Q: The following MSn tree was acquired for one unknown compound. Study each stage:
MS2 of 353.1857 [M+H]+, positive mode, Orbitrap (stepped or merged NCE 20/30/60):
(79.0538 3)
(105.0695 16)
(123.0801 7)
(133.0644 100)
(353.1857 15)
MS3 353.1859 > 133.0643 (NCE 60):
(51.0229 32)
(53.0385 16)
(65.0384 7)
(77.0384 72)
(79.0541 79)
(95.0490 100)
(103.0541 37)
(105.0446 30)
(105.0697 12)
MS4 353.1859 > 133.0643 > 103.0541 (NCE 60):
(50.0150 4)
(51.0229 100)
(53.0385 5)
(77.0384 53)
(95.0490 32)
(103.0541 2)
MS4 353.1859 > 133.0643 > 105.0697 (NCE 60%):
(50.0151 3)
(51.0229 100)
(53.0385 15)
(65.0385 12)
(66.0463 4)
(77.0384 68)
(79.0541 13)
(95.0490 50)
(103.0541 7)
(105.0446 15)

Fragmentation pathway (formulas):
C21H25N2O3+ -(C12H16N2O2)-> C9H9O+ -(CH2O)-> C8H7+
C21H25N2O3+ -(C12H16N2O2)-> C9H9O+ -(CO)-> C8H9+
Formula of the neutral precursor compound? C21H24N2O3. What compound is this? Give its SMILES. COc1ccc(N2CC(CNC(=O)c3ccc(C)c(C)c3)CC2=O)cc1.
